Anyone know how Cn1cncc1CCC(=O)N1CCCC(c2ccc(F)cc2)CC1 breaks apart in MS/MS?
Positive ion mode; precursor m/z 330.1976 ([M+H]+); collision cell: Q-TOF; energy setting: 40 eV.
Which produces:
#m/z abundance
95.0608 71
109.0453 5
109.0764 16
135.0608 3
137.0713 47
149.0769 3
194.1341 30
330.1978 100
